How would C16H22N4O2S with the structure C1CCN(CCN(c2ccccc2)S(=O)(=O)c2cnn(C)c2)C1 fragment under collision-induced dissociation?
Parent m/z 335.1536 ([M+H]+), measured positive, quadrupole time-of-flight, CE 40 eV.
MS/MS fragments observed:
84.081 100
91.055 3
98.097 22
119.074 2
129.012 6
145.007 3
Ion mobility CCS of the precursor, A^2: 174.3
